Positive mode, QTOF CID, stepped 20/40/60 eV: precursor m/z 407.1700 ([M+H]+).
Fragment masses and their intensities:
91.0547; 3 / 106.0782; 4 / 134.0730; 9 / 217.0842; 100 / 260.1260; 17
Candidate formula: C20H21F3N4O2. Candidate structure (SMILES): Cc1cc(CN(C)Cc2nc(-c3ccccn3)no2)cc(C)c1OCC(F)(F)F.
